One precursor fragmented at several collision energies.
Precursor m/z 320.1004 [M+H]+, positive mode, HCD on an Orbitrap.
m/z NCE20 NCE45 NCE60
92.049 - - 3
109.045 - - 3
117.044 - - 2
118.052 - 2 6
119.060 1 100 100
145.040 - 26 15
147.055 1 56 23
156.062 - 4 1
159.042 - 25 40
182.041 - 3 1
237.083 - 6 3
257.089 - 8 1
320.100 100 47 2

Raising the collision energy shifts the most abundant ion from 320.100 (C16H13F3N3O+) to 119.060 (C7H7N2+).
State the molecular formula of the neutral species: C16H12F3N3O. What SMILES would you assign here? c1c(CNC(=O)c2c[nH]c3ncccc23)cccc1C(F)(F)F. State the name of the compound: N-{[3-(TRIFLUOROMETHYL)PHENYL]METHYL}-1H-PYRROLO[2,3-B]PYRIDINE-3-CARBOXAMIDE.
